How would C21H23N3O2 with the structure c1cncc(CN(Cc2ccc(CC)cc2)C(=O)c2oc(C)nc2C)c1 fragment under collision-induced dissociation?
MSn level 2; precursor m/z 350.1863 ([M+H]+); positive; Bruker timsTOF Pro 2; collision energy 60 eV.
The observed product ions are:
abundant:
91.055 [C7H7+], 93.058 [C6H7N+], 94.065 [C6H8N+], 107.061 [C6H7N2+], 117.070 [C9H9+], 119.086 [C9H11+], 120.082
less abundant:
104.062 [C8H8+]
